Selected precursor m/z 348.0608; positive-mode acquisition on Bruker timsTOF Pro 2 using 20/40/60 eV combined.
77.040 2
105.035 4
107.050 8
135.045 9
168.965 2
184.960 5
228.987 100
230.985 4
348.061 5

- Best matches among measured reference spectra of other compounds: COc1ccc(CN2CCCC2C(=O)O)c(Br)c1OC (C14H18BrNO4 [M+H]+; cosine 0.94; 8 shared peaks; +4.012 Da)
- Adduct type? [M+H]+
- Formula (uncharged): C14H19BrFNO3
- Formula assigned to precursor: C14H20BrFNO3+
- Substructures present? alcohol; methoxy; tertiary amine; benzene ring; pyrrolidine; aryl bromide
- In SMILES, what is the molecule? COc1ccc(CN2CC(F)CC2CO)c(Br)c1OC
